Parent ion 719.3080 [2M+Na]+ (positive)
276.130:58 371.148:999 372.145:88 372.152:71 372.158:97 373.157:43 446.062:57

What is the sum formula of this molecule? C20H20N4O2
MS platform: Bruker timsTOF Pro 2
Collision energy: 20 eV
Collision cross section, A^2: 258.2
